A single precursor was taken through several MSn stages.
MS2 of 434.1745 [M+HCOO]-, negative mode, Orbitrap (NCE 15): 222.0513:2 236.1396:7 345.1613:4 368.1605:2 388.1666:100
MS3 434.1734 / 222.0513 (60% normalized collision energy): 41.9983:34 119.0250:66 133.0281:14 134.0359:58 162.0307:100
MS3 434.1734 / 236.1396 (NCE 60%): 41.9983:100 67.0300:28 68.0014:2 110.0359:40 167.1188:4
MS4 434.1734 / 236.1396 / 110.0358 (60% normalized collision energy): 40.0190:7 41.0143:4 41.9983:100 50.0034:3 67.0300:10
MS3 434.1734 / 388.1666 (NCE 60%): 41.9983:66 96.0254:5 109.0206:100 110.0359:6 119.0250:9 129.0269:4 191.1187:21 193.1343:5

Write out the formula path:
C18H26F2N3O7-, minus C9H18F2O3 gives C9H8N3O4-
C18H26F2N3O7-, minus C6H8F2O5 gives C12H18N3O2-, minus C8H14O gives C4H4N3O-
C18H26F2N3O7-, minus CH2O2 gives C17H24F2N3O5-
Formula	C17H25F2N3O5
Smiles	CCCC(CCC)C(=O)Nc1ccn(C2OC(CO)C(O)C2(F)F)c(=O)n1
